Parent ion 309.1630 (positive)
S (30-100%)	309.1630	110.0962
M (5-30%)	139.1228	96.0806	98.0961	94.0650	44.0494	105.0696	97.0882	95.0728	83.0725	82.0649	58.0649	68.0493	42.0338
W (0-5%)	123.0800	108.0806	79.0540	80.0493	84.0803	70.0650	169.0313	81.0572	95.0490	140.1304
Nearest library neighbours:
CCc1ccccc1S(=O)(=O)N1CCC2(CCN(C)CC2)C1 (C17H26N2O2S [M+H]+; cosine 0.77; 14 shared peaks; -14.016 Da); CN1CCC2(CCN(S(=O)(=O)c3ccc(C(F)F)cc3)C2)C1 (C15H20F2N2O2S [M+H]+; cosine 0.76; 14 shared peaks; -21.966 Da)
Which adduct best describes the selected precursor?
[M+H]+
Neutral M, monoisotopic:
308.1558
Predicted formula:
C16H24N2O2S
Proposed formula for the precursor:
C16H25N2O2S+
What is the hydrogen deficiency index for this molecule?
6
What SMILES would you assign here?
Cc1ccc(S(=O)(=O)N2CC3CCN(C)CC3C2)c(C)c1
Instrument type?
Orbitrap ID-X, MSn scans merged into one pseudo-MS2
CE:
merged NCE 20/40/45/60
